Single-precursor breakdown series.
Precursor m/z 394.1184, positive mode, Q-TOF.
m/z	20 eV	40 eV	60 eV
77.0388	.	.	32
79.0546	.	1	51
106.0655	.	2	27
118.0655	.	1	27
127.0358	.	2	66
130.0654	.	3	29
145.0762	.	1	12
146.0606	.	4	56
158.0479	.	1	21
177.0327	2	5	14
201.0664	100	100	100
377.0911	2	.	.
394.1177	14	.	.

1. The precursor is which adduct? [M+H]+
2. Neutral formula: C19H15F4N3O2
3. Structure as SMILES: Cc1ccc(-n2[nH]c(C(=O)NC(c3ccc(F)cc3)C(F)(F)F)cc2=O)cc1
4. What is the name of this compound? 1-(4-methylphenyl)-5-oxo-N-[2,2,2-trifluoro-1-(4-fluorophenyl)ethyl]-2,5-dihydro-1H-pyrazole-3-carboxamide
